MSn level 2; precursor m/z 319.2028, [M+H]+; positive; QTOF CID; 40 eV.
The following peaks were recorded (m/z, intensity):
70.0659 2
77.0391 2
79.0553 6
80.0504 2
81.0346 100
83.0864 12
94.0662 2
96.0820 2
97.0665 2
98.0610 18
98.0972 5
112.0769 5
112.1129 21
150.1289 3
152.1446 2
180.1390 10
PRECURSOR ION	C18H27N2O3+
FRAGMENTS	180.1390 C11H18NO+; 112.1129 C7H14N+; 98.0610 C5H8NO+; 83.0864 C6H11+; 81.0346 C5H5O+
FORMULA	C18H26N2O3
RDBE	7
SMILES	C1(NC(=O)N(Cc2ccoc2)C2CCCCC2)CC2CCC1O2
